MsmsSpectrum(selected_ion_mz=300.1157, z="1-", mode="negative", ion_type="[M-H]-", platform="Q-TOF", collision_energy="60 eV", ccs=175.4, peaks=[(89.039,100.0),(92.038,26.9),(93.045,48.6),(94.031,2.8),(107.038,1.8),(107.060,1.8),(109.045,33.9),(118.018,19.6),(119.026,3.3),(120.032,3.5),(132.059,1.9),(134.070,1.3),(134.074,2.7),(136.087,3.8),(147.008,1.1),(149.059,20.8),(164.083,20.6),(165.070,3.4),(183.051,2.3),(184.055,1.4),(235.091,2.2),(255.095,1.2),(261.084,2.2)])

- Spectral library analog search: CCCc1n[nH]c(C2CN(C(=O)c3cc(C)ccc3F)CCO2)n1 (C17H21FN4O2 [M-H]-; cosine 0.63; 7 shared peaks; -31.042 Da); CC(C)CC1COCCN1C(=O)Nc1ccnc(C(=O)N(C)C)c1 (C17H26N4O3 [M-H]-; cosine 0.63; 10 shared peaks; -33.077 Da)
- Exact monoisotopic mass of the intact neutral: 301.1227
- Formula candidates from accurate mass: C16H16FN3O2 (+1.1 ppm), C13H17F2N3O3 (-2.7 ppm), C8H21ClFN7S (-7.3 ppm), C14H15F4N3 (+9.2 ppm); 33 CHNOPSFCl formulas within 10 ppm
- Which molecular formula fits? C16H16FN3O2
- Putative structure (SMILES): Cc1ccc(F)cc1C(=O)Nc1ccnc(C(=O)N(C)C)c1
